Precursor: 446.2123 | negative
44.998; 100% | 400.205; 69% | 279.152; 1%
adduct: [M+HCOO]-
formula: C22H31N3O2S
fragments: 400.205 C22H30N3O2S-
name: 2-[1-(3,5-DIMETHYL-1H-PYRROLE-2-CARBONYL)PIPERIDIN-4-YL]-N-[2-METHYL-1-(THIOPHEN-2-YL)PROPYL]ACETAMIDE
smiles: Cc1cc(C)c(C(=O)N2CCC(CC(=O)NC(c3cccs3)C(C)C)CC2)[nH]1
instrument: Orbitrap ID-X
collision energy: NCE 20
